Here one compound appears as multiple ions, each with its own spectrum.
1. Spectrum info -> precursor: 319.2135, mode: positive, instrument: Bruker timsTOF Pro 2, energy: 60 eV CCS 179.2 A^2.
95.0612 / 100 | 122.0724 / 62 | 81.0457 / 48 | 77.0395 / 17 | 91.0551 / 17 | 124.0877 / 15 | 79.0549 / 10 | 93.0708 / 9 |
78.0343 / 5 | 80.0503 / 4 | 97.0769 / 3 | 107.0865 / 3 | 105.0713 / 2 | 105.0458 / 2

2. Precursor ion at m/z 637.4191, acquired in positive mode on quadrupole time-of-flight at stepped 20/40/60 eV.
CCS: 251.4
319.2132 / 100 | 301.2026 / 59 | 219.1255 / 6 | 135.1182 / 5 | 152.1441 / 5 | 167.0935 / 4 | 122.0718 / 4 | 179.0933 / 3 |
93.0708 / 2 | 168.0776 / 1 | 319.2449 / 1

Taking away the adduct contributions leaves 318.2062 from 319.2135 as [M+H]+; 318.2059 from 637.4191 as [2M+H]+.
1. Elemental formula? C17H26N4O2
2. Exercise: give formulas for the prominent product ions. from the [2M+H]+ precursor, 319.2132 C17H27N4O2+; 301.2026 C17H25N4O+; 219.1255 C11H15N4O+; 152.1441 C10H18N+; 135.1182 C10H15+
3. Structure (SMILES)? CNc1nc(C)cc(C(=O)N2CCCC2C2CCCCC2O)n1
4. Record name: 2-{1-[6-methyl-2-(methylamino)pyrimidine-4-carbonyl]pyrrolidin-2-yl}cyclohexan-1-ol
